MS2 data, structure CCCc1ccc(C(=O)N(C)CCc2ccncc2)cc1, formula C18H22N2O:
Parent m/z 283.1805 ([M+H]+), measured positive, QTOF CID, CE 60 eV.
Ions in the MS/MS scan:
strong (>30%): 106.065 [C7H8N+]
medium (5-30%): 91.054 [C7H7+] 79.054 [C6H7+] 78.034 [C5H4N+] 77.039 [C6H5+]
weak (<5%): 80.050 [C5H6N+]
Ion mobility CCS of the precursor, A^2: 176.7
